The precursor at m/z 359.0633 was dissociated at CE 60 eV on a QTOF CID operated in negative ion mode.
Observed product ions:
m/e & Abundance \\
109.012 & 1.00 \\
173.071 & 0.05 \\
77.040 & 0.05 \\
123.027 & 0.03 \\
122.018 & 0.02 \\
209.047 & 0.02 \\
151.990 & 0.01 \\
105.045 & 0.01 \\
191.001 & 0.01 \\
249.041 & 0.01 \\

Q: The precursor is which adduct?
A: [M-H]-
Q: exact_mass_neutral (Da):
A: 360.0699
Q: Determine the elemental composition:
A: C18H17ClN2O2S
Q: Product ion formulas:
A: 173.071 C10H9N2O-, 109.012 C6H5S-, 77.040 C6H5-
Q: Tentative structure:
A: O=C(CSc1ccccc1)Nc1cc(N2CCCC2=O)ccc1Cl
